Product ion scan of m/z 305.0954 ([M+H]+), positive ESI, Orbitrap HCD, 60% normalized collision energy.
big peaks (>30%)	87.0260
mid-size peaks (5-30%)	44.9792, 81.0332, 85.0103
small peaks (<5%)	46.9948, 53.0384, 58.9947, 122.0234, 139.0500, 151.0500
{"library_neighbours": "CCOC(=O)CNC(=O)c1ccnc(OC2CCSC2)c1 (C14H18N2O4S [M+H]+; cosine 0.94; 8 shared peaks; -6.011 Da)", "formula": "C15H16N2O3S", "smiles": "O=C(NCc1ccco1)c1ccnc(OC2CCSC2)c1"}
